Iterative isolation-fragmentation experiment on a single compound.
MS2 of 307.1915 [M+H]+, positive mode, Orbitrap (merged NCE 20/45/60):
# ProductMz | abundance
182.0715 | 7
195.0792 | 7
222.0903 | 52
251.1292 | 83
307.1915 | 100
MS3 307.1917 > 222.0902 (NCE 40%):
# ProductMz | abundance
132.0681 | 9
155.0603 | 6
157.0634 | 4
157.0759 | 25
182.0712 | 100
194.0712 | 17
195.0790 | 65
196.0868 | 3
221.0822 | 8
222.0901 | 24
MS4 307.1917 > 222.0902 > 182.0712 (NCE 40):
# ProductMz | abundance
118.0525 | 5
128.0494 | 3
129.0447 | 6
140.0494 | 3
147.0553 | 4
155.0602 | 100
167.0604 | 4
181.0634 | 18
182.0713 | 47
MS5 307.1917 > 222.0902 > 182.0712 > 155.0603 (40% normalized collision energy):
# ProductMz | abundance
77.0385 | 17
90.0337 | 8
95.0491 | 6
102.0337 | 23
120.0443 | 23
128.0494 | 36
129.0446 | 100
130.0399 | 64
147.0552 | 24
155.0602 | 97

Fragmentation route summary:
C19H23N4+ -(C6H13)-> C13H10N4+ -(C2H2N)-> C11H8N3+ -(CHN)-> C10H7N2+
{"formula": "C19H22N4", "smiles": "C(C)Cc1cc(NC(C)CC)n2c(nc3ccccc32)c1C#N"}
